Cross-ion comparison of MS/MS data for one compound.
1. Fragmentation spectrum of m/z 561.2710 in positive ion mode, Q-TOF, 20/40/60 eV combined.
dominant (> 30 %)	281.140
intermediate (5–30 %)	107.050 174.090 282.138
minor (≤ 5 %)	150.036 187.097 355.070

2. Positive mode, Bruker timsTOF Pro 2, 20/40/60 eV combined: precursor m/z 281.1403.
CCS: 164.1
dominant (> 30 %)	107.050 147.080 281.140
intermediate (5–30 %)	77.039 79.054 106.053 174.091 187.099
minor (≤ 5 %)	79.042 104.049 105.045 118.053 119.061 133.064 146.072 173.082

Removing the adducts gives 280.1319 from 561.2710 as [2M+H]+, 280.1330 from 281.1403 as [M+H]+.
Q: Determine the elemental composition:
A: C16H16N4O
Q: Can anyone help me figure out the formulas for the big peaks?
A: from the [2M+H]+ precursor, 281.140 C16H17N4O+, 107.050 C7H7O+
Q: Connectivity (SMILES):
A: N(Cc1cccc(O)c1)c1cccc(-c2n[nH]c(C)n2)c1
